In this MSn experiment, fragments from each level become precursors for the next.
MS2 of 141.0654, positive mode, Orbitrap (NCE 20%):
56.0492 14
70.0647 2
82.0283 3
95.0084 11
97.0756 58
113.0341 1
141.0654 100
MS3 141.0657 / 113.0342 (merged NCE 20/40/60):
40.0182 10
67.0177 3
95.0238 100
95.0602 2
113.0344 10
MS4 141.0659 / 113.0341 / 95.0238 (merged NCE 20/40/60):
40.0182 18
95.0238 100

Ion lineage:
C6H9N2O2+, minus C2H4 gives C4H5N2O2+, minus H2O gives C4H3N2O+
{"adduct": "[M+H]+", "formula": "C6H8N2O2", "smiles": "Cc1nn(C)cc1C(=O)O"}
